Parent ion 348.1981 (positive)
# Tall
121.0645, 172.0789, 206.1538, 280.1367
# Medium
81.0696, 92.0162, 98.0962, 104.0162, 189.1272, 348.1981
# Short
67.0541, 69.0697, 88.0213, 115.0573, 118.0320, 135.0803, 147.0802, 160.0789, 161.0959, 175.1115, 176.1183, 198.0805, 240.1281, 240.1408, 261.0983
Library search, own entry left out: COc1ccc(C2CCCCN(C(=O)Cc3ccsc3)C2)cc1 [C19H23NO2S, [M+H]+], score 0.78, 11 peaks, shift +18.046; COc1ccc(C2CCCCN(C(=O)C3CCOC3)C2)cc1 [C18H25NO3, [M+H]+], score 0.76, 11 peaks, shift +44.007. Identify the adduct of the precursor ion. [M+H]+. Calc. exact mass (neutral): 347.1919. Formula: C20H29NO2S. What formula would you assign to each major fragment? 280.1367 C15H22NO2S+, 206.1538 C13H20NO+, 189.1272 C13H17O+, 172.0789 C8H14NOS+, 121.0645 C8H9O+. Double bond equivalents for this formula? 7. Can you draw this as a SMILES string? COc1ccc(C2CCCCN(C(=O)CSC3CCCC3)C2)cc1. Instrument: Orbitrap ID-X. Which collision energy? NCE 30%.
